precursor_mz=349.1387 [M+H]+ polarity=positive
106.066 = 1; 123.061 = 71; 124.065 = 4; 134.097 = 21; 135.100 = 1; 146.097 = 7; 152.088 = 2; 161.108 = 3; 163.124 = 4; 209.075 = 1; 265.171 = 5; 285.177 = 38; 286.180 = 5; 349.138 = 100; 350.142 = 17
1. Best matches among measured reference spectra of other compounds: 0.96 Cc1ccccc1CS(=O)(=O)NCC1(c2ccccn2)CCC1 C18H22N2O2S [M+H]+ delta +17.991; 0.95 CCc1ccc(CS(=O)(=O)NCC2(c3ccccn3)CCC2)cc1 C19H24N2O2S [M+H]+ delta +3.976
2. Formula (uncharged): C18H21FN2O2S
3. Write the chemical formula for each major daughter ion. 123.061 C8H8F+
4. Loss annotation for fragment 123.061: C10H14N2O2S
5. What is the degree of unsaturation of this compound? 9
6. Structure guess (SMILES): Cc1ccc(CS(=O)(=O)NCC2(c3ccccn3)CCC2)c(F)c1
7. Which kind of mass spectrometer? Bruker timsTOF Pro 2
8. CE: 20 eV
9. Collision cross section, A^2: 177.4
